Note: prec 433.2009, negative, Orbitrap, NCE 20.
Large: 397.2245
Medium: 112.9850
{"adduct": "[M+Cl]-", "candidate_formulas": "C22H30N4O3 (-0.7 ppm), C17H39ClN4S2 (+2.6 ppm), C15H36ClN6O2P (-2.7 ppm), C16H36Cl2N6O (-3.2 ppm); 29 CHNOPSFCl formulas within 5 ppm", "formula": "C22H30N4O3", "rdbe": "10", "smiles": "CC(C)c1ccc(Cn2nccc2NC(=O)N2CCOC3(CCCOC3)C2)cc1"}
